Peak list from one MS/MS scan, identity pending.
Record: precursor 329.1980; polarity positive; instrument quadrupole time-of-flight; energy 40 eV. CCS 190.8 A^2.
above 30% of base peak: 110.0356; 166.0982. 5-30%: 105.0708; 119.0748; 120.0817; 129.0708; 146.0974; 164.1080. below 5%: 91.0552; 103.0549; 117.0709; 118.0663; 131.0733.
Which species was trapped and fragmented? [M+H]+. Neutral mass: 328.1899. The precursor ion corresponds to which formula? C18H25N4O2+. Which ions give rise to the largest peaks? 166.0982 C8H12N3O+; 164.1080 C10H14NO+; 146.0974 C10H12N+; 129.0708 C10H9+; 120.0817 C8H10N+; 119.0748 C8H9N+; 110.0356 C4H4N3O+; 105.0708 C8H9+. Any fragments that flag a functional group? 91.0552 = benzyl/tropylium. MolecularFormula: C18H24N4O2. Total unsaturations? 9. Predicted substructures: urea, benzene ring, morpholine, pyrazole. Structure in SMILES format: CC(C)Cn1cc(NC(=O)N2CCOC(c3ccccc3)C2)cn1. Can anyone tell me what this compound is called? N-[1-(2-methylpropyl)-1H-pyrazol-4-yl]-2-phenylmorpholine-4-carboxamide.
